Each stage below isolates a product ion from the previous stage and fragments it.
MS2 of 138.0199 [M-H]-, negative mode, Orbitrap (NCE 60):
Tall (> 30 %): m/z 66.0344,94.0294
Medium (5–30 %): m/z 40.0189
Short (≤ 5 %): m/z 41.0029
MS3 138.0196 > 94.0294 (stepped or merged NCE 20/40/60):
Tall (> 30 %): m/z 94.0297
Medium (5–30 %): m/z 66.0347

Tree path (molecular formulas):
C6H4NO3- -(CO2)-> C5H4NO-
Formula: C6H5NO3
Class: Pyridines and derivatives / Pyridinecarboxylic acids and derivatives
Np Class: Amino acids and Peptides / Small peptides
Smiles: c1(O)cccnc1C(=O)O
Name: 3-HYDROXYPICOLINIC ACID
